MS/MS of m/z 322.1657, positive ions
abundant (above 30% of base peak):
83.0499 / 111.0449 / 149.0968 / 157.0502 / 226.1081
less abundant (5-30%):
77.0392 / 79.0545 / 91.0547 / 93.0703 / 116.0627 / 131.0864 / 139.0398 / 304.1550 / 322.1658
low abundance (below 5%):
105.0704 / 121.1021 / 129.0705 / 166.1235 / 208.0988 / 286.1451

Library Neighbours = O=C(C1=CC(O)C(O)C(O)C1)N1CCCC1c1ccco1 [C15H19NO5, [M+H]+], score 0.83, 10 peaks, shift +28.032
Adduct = [M+H]+
Candidate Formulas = C17H23NO5 (+2.5 ppm), C15H20FN5O2 (-5.2 ppm), C18H24FNOS (+6.7 ppm), C10H23F4N5S (-8.1 ppm); 24 CHNOPSFCl formulas within 10 ppm
Formula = C17H23NO5
Precursor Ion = C17H24NO5+
Fragments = 226.1081 C11H16NO4+, 157.0502 C7H9O4+, 149.0968 C10H13O+, 111.0449 C6H7O2+, 83.0499 C5H7O+
Smiles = CCc1ccc(C2CCCN2C(=O)C2=CC(O)C(O)C(O)C2)o1
Instrument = Bruker timsTOF Pro 2
Collision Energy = 20/40/60 eV combined
Ccs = 174.1
